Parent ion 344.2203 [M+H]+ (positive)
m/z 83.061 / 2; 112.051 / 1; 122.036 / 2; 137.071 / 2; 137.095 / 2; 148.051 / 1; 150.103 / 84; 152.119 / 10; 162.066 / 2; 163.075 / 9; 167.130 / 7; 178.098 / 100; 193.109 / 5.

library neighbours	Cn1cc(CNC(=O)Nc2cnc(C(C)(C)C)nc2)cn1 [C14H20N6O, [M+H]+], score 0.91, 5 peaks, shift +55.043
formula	C17H25N7O
smiles	n12nc(CC)nc1C(NC(=O)Nc1cnc(C(C)(C)C)nc1)CCC2
instrument	Bruker timsTOF Pro 2
collision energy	40 eV
ccs	192.6
